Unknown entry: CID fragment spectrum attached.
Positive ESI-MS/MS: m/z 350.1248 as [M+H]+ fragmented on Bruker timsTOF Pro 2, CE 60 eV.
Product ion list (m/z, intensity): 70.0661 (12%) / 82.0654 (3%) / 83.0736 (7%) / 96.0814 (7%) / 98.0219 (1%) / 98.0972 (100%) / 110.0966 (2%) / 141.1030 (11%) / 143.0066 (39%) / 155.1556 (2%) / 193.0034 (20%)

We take [M+H]+, so the intact neutral weighs 350.1248 - 1.0073 = 349.1175 Da.
Elemental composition C15H19ClF3N3O (+1.9 ppm, RDBE 6), picked from 77 formulas within 10 ppm.
Here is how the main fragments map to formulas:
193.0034 C8H5ClF3+, loss of C7H15N3O
141.1030 C7H13N2O+, loss of C8H7ClF3N
98.0972 C6H12N+, loss of C9H8ClF3N2O
96.0814 C6H10N+, loss of C9H10ClF3N2O
83.0736 C5H9N+, loss of C10H11ClF3N2O
70.0661 C4H8N+, loss of C11H12ClF3N2O
Observed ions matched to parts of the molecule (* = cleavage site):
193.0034 *C(c1ccc(Cl)cc1)C(F)(F)F
141.1030 *C(=O)NC1CCN(C)CC1
98.0972 *C1CCN(C)CC1
96.0814 *C1CCN(C)CC1
Candidate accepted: C(F)(F)(F)C(NC(=O)NC1CCN(C)CC1)c1ccc(Cl)cc1, C15H19ClF3N3O.
Alternative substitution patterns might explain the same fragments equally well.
